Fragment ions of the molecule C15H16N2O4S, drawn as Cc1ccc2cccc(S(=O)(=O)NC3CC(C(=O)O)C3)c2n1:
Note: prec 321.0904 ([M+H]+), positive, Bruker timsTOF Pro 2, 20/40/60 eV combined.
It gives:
M/Z	RA
321.091	1000
303.080	55
224.038	21
223.054	59
206.028	282
190.033	45
142.066	865
141.057	59
140.050	44
130.066	34
115.055	849
89.039	29
